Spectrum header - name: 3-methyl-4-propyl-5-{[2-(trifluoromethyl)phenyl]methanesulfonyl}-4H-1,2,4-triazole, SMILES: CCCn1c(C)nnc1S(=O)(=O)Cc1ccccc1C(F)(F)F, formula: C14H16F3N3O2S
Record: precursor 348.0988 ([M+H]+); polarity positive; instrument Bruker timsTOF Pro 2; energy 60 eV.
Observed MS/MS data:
222.0841 <0.02>
202.0782 <0.10>
161.0517 <0.09>
159.0426 <1.00> C8H6F3+
147.0362 <0.02>
146.0415 <0.04>
139.0364 <0.09>
134.0411 <0.34>
133.0456 <0.02>
119.0298 <0.08>
109.0454 <0.93>
83.0296 <0.04>
CCS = 164.7
